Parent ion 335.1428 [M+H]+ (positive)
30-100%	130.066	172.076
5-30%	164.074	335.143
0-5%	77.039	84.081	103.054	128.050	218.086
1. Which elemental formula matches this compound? C17H22N2O3S
2. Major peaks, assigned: 218.086 C9H16NO3S+; 172.076 C11H10NO+; 164.074 C6H14NO2S+; 130.066 C9H8N+
3. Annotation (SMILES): CCN(C(=O)CCn1ccc2ccccc21)C1CCS(=O)(=O)C1
4. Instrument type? Bruker timsTOF Pro 2
5. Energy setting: stepped 20/40/60 eV
6. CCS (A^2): 171.9
